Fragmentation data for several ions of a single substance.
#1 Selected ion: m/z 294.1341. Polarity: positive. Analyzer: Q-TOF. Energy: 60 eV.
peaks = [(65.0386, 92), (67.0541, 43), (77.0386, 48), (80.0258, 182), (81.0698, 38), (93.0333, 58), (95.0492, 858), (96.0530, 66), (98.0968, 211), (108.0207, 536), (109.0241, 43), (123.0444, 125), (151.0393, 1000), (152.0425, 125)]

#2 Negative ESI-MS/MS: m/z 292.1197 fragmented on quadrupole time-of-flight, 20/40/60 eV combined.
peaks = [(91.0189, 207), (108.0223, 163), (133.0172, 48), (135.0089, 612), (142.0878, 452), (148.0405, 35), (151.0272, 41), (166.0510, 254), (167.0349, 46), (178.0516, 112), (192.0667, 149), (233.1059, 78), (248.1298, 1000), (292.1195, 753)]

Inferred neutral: 293.1268 from 294.1341 as [M+H]+, 293.1270 from 292.1197 as [M-H]-
{"formula": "C15H19NO5", "fragments": "from the [M-H]- precursor, 248.1298 C14H18NO3-; 166.0510 C8H8NO3-; 142.0878 C7H12NO2-; 135.0089 C7H3O3-; 91.0189 C6H3O-", "smiles": "COc1ccc(C(=O)N2CC(C(=O)O)CCC2C)c(O)c1", "name": "1-(2-hydroxy-4-methoxybenzoyl)-6-methylpiperidine-3-carboxylic acid"}
